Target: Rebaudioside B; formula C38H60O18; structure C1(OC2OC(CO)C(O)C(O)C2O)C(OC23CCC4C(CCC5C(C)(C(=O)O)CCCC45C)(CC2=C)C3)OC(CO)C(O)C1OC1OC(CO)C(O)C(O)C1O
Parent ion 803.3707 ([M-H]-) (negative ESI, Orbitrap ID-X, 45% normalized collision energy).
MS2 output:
| m/z | rel. int. | ion |
|---|---|---|
| 59.013 | 12 | C2H3O2- |
| 71.013 | 10 | C3H3O2- |
| 101.024 | 12 | C4H5O3- |
| 113.024 | 13 | C5H5O3- |
| 317.212 | 100 | C20H29O3- |
| 413.234 | 24 | C25H33O5- |
| 479.266 | 15 | C26H39O8- |
| 641.320 | 13 |  |
